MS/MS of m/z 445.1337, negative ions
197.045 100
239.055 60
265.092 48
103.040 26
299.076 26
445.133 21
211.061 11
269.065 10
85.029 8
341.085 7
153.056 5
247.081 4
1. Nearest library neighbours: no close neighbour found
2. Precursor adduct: [M-H]-
3. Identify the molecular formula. C19H26O12
4. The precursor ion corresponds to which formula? C19H25O12-
5. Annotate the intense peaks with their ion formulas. 299.076 C13H15O8-; 265.092 C10H17O8-; 239.055 C11H11O6-; 197.045 C9H9O5-; 103.040 C4H7O3-
6. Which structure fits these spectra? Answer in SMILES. COc1cc(C(=O)OCC2OC(OC(C)(C)C(=O)O)C(O)C(O)C2O)cc(OC)c1O
7. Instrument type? Orbitrap ID-X
8. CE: NCE 30
